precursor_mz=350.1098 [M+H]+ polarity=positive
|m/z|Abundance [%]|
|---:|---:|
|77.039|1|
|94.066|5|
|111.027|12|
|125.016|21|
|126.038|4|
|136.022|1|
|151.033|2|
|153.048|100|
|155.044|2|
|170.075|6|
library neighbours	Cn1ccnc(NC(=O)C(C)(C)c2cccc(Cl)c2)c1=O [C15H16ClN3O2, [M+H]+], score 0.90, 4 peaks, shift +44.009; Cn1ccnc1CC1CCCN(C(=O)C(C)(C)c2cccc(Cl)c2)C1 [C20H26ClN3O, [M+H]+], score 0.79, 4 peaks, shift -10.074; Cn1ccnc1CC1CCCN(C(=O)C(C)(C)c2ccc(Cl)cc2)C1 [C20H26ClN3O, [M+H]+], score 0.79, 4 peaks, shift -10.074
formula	C17H20ClN3OS
fragments	170.075 C7H12N3S+; 153.048 C7H9N2S+; 126.038 C6H8NS+; 125.016 C5H5N2S+; 94.066 C6H8N+
smiles	CC(C)(C(=O)NC1CCc2nc(N)sc2C1)c1ccc(Cl)cc1
name	N-[(6S)-2-amino-4,5,6,7-tetrahydro-1,3-benzothiazol-6-yl]-2-(4-chlorophenyl)-2-methylpropanamide
instrument	Bruker timsTOF Pro 2
collision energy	40 eV
ccs	174.3
